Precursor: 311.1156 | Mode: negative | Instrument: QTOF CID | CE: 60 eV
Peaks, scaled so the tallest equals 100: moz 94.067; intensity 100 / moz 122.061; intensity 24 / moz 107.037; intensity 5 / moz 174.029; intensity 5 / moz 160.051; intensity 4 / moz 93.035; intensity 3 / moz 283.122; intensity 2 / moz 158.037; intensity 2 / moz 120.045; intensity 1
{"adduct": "[M-H]-", "formula": "C16H16N4O3", "groups": "amide; pyridine; furan; pyrazole", "smiles": "CCc1cc(C(=O)Nc2cc(-c3ccco3)nn2C)cc(=O)[nH]1"}
